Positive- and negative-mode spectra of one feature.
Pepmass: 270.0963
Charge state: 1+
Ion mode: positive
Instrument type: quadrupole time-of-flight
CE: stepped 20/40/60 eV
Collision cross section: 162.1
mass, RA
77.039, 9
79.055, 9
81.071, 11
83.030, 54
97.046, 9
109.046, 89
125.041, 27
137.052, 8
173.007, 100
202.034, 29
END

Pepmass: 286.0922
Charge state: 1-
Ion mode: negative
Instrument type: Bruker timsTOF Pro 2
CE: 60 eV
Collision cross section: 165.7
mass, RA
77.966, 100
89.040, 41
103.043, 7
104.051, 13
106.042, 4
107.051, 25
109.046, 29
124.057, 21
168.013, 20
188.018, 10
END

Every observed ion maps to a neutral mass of 287.0996 from 270.0963 as [M+H-H2O]+; 287.0995 from 286.0922 as [M-H]-.
1. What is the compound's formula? C13H18FNO3S
2. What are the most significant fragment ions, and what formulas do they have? from the [M+H-H2O]+ precursor, 202.034 C8H9FNO2S+; 173.007 C7H6FO2S+; 109.046 C7H6F+; 97.046 C6H6F+; 81.071 C6H9+
3. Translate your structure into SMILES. Cc1ccc(S(=O)(=O)NCC2CCCC2O)c(F)c1
